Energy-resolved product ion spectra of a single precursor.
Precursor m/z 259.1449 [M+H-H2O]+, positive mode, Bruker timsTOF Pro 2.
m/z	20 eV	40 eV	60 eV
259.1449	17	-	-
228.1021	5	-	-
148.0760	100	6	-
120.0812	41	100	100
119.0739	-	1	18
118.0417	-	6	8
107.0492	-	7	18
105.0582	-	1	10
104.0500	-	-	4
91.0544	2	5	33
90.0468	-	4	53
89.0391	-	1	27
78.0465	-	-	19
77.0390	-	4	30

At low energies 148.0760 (C9H10NO+) dominates the spectrum; 120.0812 (C8H10N+) does so at high energies.
fragments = 148.0760 C9H10NO+; 120.0812 C8H10N+; 119.0739 C8H9N+; 107.0492 C7H7O+; 91.0544 C7H7+; 90.0468 C7H6+; 89.0391 C7H5+; 78.0465 C6H6+
formula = C15H20N2O3
smiles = c1(CNC(=O)C2CC(C)(O)C2)ccc(C(=O)NC)cc1
